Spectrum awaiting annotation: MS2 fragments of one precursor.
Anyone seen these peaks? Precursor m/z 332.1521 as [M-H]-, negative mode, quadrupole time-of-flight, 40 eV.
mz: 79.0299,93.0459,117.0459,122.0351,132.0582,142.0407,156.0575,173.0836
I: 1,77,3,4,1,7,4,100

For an [M-H]- ion, the uncharged species has mass 332.1521 + 1.0073 = 333.1594 Da.
Mass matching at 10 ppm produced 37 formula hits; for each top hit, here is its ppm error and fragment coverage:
C19H19N5O +1.2 ppm, 100%
C16H20FN5O2 -2.2 ppm, 100%
C17H24N3O2P -3.7 ppm, 100%
C18H24ClN3O -4.2 ppm, 100%
C16H23N5OS -8.9 ppm, 100%
Result: C19H19N5O (+1.2 ppm, RDBE 13). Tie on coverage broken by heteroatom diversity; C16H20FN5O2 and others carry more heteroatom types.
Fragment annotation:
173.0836 C9H9N4-, loss of C10H9NO
156.0575 C9H6N3-, loss of C10H12N2O
142.0407 C8H4N3-, loss of C11H14N2O
122.0351 C5H4N3O-, loss of C14H14N2
Structural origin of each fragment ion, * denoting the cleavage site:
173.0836 *Nc1cc(C)nn1-c1ccccn1
156.0575 *c1cc(C)nn1-c1ccccn1
142.0407 *c1cc(*)n(-c2ccccn2)n1
122.0351 *C(=O)Nc1cc(C)nn1*
Spectrum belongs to 1-(2,3-dihydro-1H-inden-2-yl)-3-[3-methyl-1-(pyridin-2-yl)-1H-pyrazol-5-yl]urea (C19H19N5O); structure given as Cc1cc(NC(=O)NC2Cc3ccccc3C2)n(-c2ccccn2)n1.
